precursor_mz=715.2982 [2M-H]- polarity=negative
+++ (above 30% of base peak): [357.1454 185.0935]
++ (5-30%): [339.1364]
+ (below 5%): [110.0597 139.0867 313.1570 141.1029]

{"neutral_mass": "358.1529", "formula": "C19H22N2O5", "smiles": "CNC(=O)C1CCC(C(=O)O)N(C(=O)Cc2coc3ccc(C)cc23)C1", "instrument": "Bruker timsTOF Pro 2", "collision_energy": "stepped 20/40/60 eV", "ccs": "261.0"}
